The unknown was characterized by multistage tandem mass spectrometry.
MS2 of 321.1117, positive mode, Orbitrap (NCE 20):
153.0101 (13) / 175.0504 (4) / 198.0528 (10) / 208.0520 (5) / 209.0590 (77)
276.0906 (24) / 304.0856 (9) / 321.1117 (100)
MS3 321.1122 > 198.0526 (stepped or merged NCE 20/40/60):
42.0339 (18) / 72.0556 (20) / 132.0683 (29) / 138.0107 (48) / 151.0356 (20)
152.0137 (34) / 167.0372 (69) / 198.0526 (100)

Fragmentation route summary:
C15H18ClN4O2+ -(C5H12ClO)-> C10H6N4O+
1. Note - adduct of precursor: [M+H]+
2. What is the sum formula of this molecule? C15H17ClN4O2
3. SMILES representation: C1CC(C(=O)Nc2nc(-c3ccccc3Cl)nn2C)CCO1
4. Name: N-[3-(2-chlorophenyl)-1-methyl-1H-1,2,4-triazol-5-yl]oxane-4-carboxamide
